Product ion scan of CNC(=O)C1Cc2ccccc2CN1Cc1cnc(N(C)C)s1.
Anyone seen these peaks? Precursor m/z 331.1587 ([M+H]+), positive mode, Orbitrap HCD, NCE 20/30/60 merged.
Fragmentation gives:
strong (>30%): 141.0481 [C6H9N2S+]
medium (5-30%): 100.0212 [C4H6NS+] 132.0805 [C9H10N+]
weak (<5%): 44.0493 [C2H6N+] 70.9947 83.0601 [C4H7N2+] 192.1021
